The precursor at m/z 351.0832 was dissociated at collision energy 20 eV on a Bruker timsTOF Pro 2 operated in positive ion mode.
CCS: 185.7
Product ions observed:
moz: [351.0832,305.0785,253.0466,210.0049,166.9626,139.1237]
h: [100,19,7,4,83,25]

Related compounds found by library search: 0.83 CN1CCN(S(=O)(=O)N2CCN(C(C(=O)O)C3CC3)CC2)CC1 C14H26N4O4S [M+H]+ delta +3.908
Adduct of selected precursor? [M+H]+
Candidate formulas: C16H18N2O3S2 (+0.1 ppm), C12H19Cl2F3N2O2 (-4.7 ppm), C15H17ClF2O5 (+7.6 ppm), C11H22Cl2FN2O3P (+8.6 ppm); 124 CHNOPSFCl formulas within 10 ppm
Suggest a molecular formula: C16H18N2O3S2
Precursor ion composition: C16H19N2O3S2+
Interpreted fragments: 305.0785 C15H17N2OS2+; 253.0466 C11H13N2OS2+; 210.0049 C9H8NOS2+; 166.9626 C7H3OS2+; 139.1237 C8H15N2+
Candidate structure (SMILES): O=C(O)C(C1CC1)N1CCN(C(=O)c2cc3sccc3s2)CC1
